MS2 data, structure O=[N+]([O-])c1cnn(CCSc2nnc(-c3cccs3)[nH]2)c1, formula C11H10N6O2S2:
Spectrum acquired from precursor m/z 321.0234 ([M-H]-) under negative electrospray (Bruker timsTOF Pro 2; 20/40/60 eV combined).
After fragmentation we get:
- S (above 30% of base peak): 112.0157 [C3H2N3O2-]; 181.9850 [C6H4N3S2-]
- M (5-30%): 150.0131 [C6H4N3S-]; 208.0005 [C8H6N3S2-]
- W (below 5%): 321.0235 [C11H9N6O2S2-]
